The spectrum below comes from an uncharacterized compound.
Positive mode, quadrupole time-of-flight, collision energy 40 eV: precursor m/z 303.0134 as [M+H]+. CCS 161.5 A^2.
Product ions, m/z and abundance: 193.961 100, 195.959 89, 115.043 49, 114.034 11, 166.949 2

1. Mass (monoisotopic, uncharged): 302.0055
2. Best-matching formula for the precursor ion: C14H12BrN2O+
3. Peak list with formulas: 193.961 C8H5BrN+; 115.043 C8H5N+; 114.034 C8H4N+
4. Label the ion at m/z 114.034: C8H4N+
5. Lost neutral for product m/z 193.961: C6H7NO
6. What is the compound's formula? C14H11BrN2O
7. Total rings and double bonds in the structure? 10
8. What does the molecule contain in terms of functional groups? nitrile, benzene ring, pyridine, aryl bromide
9. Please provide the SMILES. Cc1ccn(Cc2ccc(C#N)cc2Br)c(=O)c1
10. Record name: 3-bromo-4-[(4-methyl-2-oxo-1,2-dihydropyridin-1-yl)methyl]benzonitrile
